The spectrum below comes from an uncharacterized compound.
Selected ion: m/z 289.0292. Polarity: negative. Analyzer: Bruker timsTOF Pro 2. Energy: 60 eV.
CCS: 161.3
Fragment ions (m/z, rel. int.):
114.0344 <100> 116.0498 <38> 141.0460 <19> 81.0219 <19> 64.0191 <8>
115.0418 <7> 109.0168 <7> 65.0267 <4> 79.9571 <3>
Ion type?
[M-H]-
Which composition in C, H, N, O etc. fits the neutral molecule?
C13H10N2O4S
Name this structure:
4-[(3-ethynylphenyl)sulfamoyl]-1H-pyrrole-2-carboxylic acid
Enter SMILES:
C#Cc1cccc(NS(=O)(=O)c2c[nH]c(C(=O)O)c2)c1
